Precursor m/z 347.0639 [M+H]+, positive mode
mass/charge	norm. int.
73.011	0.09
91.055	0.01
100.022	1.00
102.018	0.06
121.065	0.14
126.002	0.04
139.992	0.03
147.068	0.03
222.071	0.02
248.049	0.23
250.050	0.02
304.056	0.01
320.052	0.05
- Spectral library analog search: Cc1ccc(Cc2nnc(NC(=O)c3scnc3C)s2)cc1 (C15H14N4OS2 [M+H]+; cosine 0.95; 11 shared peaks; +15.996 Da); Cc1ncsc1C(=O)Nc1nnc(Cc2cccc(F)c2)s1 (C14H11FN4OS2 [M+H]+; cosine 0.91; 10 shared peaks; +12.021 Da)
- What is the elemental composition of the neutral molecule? C15H14N4O2S2
- Write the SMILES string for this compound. COc1cccc(Cc2nnc(NC(=O)c3scnc3C)s2)c1
- Instrument: Bruker timsTOF Pro 2
- CE: 40 eV
- CCS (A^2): 188.2
